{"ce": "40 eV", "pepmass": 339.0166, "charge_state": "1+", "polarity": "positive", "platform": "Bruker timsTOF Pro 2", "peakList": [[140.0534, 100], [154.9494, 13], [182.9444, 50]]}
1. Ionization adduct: [M+H]+
2. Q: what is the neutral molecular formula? C14H15BrN2OS
3. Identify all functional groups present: amide, benzene ring, thiazole, aryl bromide
4. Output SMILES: Cc1csc(C(C)CNC(=O)c2ccccc2Br)n1
